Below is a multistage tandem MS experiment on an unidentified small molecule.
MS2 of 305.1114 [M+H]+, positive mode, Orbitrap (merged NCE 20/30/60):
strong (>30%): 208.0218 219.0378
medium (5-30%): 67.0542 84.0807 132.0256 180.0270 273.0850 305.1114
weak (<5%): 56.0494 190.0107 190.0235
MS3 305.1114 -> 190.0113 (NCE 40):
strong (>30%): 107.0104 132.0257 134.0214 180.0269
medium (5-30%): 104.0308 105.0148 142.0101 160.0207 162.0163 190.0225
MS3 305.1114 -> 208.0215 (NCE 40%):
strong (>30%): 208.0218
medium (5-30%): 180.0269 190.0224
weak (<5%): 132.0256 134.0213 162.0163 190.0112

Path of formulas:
C13H16F3N2O3+ -(C6H13NO)-> C7H3F3NO2+
FORMULA	C13H15F3N2O3
SMILES	COC1CCN(C(=O)c2cc(C(F)(F)F)c[nH]c2=O)CC1
